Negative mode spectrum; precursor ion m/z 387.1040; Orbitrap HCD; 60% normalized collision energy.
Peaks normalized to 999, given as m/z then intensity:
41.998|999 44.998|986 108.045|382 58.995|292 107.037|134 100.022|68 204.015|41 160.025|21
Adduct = [M+HCOO]-
Candidate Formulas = C15H17ClF2N4O (-0.3 ppm), C14H18N2O8 (-1.5 ppm), C14H21ClF2O5 (+3.6 ppm), C15H22N2O3S2 (-4.1 ppm), C7H15F5N6O4 (-5.0 ppm); 42 CHNOPSFCl formulas within 5 ppm
Formula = C15H22N2O3S2
Diagnostic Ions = 41.998 = cyanate
Groups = alcohol; urea; thioether; benzene ring
Smiles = CCOc1ccccc1NC(=O)NCC1(O)CSCCSC1
